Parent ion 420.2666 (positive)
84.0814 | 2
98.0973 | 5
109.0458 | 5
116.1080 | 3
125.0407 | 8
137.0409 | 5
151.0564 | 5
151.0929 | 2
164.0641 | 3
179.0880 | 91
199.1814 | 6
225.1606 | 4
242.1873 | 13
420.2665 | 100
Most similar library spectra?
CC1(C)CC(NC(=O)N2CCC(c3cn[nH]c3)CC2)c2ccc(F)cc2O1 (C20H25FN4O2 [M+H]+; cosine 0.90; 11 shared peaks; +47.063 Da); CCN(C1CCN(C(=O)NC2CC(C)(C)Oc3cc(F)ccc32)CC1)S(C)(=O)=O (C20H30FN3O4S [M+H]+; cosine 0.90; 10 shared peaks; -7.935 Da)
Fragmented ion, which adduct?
[M+H]+
Empirical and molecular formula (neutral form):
C23H34FN3O3
Proposed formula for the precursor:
C23H35FN3O3+
Peak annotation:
242.1873 C12H24N3O2+; 179.0880 C11H12FO+; 125.0407 C7H6FO+
IHD?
8
In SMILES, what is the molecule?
N1(CCOC2CCN(C(=O)NC3CC(C)(C)Oc4cc(F)ccc43)CC2)CCCC1
MS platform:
Bruker timsTOF Pro 2
CE:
20/40/60 eV combined
CCS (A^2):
194.7
